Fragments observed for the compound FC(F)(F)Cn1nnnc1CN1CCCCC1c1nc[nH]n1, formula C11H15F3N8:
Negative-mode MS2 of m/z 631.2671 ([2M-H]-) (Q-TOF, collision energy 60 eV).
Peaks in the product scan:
[275.117, 100] [C11H12FN8-]
[232.100, 16]
[200.094, 26]
[186.078, 13]
[173.081, 4]
[159.068, 9] [C8H7N4-]
[158.046, 27]
[149.082, 19] [C7H9N4-]
[131.035, 6]
Ion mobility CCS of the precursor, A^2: 232.6
